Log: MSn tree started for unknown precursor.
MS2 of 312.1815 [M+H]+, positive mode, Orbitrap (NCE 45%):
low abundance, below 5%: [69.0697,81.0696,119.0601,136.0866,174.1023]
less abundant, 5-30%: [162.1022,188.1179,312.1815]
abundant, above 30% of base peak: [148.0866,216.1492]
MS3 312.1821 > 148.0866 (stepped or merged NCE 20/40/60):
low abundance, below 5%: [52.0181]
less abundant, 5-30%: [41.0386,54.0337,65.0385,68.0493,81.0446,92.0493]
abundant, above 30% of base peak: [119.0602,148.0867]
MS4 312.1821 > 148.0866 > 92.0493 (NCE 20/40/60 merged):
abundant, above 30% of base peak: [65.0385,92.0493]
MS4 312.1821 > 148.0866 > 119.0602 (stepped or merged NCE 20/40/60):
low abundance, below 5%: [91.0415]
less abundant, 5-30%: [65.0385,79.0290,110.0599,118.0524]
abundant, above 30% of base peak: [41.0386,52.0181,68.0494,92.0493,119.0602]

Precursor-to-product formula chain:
C17H22N5O+ -(C9H12N2O)-> C8H10N3+ -(C2H4N2)-> C6H6N+
C17H22N5O+ -(C9H12N2O)-> C8H10N3+ -(CH3N)-> C7H7N2+
- MolecularFormula: C17H21N5O
- Inferred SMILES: C1CC1c1nccc(N2CCC(COc3cnccn3)CC2)n1
